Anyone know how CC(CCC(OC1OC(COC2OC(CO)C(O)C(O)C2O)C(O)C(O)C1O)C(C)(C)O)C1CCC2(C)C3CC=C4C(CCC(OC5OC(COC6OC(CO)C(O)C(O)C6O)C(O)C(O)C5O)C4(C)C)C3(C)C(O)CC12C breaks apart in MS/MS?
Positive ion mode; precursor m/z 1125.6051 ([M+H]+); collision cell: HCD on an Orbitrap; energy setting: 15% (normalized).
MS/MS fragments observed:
459.3836 21
441.3731 68
423.3633 37
325.1141 100 C12H21O10+
163.0600 33 C6H11O5+
145.0495 61 C6H9O4+
85.0284 28 C4H5O2+
